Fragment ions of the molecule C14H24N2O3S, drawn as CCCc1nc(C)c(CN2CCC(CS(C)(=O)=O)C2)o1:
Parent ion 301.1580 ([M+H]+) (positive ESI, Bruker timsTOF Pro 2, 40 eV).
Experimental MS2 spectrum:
96.045:52 110.061:7 138.092:100 164.074:12
